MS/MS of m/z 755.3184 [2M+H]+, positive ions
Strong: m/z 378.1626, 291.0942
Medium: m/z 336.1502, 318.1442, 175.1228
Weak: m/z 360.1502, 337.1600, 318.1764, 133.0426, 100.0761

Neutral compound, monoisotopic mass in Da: 377.1551. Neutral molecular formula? C19H21F2N3O3. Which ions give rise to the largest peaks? 378.1626 C19H22F2N3O3+, 291.0942 C15H13F2N2O2+, 175.1228 C11H15N2+. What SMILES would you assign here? CCN(Cc1ccccc1NC(=O)c1ccnc(OCC(F)F)c1)C(C)=O. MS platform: Bruker timsTOF Pro 2. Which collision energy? 40 eV. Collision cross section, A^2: 274.6.
